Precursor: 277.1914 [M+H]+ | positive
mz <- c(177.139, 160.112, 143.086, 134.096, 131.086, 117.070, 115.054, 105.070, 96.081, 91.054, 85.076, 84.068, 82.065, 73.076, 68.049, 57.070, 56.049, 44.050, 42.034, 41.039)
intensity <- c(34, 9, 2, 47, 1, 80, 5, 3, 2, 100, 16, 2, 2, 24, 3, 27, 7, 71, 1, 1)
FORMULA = C16H24N2O2
NEUTRAL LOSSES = C5H8O2 (a Boc group, as isobutene + CO2) to 177.139
RDBE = 6
GROUPS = secondary amine; carbamate; benzene ring; piperazine
SMILES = CC(C)(C)OC(=O)N1CCNCC1Cc1ccccc1
NAME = (S)-1-Boc-2-benzylpiperazine
INSTRUMENT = Orbitrap ID-X
COLLISION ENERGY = 60% (normalized)
